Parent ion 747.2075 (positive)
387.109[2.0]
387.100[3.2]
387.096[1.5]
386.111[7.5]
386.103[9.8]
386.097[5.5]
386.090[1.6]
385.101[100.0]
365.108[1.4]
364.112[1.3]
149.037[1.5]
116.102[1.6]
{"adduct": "[2M+Na]+", "neutral_mass": "362.1100", "formula": "C18H19FN2O3S", "groups": "amide, benzene ring, morpholine, thiophene, aryl fluoride", "smiles": "N(C(=O)c1cccc(F)c1)c1cc(C)c(C(=O)N2CCOC(C)C2)s1", "instrument": "Bruker timsTOF Pro 2", "collision_energy": "20/40/60 eV combined", "ccs": "271.1"}
